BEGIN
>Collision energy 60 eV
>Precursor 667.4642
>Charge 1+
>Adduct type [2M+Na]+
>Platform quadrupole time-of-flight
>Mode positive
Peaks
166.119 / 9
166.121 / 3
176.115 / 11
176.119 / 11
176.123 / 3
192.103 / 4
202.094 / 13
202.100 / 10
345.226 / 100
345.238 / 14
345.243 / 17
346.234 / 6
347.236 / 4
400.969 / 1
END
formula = C17H30N4O2
groups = alcohol; urea; imidazole
smiles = CC(C)Cn1ccnc1CNC(=O)NCC1(O)CCCCCC1
